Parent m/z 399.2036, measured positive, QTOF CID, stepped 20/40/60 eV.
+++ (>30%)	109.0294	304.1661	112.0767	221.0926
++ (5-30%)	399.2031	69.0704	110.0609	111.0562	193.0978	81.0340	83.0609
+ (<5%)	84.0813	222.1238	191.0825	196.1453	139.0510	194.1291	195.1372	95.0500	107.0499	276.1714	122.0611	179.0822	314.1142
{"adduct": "[M+H]+", "formula": "C21H26N4O4", "fragments": "304.1661 C16H22N3O3+, 221.0926 C11H13N2O3+, 112.0767 C6H10NO+, 109.0294 C6H5O2+, 69.0704 C5H9+", "groups": "amide; urea; pyridine; piperidine; piperazine; furan", "smiles": "C1CCN(C(=O)N2CCN(C(=O)c3ccc(Cn4ccccc4=O)o3)CC2)CC1", "name": "1-({5-[4-(piperidine-1-carbonyl)piperazine-1-carbonyl]furan-2-yl}methyl)-1,2-dihydropyridin-2-one"}
